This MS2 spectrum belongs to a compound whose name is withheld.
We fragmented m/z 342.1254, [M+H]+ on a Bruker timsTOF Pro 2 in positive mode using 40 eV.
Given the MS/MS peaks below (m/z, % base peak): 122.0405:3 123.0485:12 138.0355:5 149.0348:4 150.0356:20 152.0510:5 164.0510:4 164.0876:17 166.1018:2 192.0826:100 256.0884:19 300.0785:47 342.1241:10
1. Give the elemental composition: C18H16FN3O3
2. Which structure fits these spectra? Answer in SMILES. c1cc2oc(=O)[nH]c2cc1NC(=O)c1ccc(N2CCCC2)c(F)c1
3. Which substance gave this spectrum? 3-fluoro-N-(2-oxo-2,3-dihydro-1,3-benzoxazol-5-yl)-4-(pyrrolidin-1-yl)benzamide
